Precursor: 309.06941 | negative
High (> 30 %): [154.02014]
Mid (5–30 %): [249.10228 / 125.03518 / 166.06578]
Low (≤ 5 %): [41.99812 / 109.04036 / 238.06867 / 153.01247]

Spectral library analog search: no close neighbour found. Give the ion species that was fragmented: [M-H]-. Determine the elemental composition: C17H14N2O2S. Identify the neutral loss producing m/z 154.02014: C11H7O. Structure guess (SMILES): Cc1cc(=O)nc(SCC(=O)c2cccc3ccccc23)[nH]1. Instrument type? Orbitrap ID-X. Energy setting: NCE 30%.
